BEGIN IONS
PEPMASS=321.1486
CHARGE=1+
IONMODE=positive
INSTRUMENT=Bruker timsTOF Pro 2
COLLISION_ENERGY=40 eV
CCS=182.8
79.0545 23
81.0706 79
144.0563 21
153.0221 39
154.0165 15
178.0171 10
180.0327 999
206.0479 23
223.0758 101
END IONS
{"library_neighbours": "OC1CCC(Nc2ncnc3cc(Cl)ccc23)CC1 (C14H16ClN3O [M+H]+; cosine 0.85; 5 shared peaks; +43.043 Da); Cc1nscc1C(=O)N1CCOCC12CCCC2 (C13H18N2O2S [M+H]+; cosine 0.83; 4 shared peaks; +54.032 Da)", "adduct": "[M+H]+", "candidate_formulas": "C19H22F2S (+0.9 ppm), C16H21ClN4O (+2.9 ppm), C13H24F4O2S (-6.2 ppm), C9H18ClFN10 (+7.7 ppm); 44 CHNOPSFCl formulas within 10 ppm", "formula": "C16H21ClN4O", "precursor_ion": "C16H22ClN4O+", "groups": "amide, nitrile, pyridine, piperazine, aryl chloride", "smiles": "CC(C)CCC(=O)N1CCN(c2ncc(C#N)cc2Cl)CC1"}
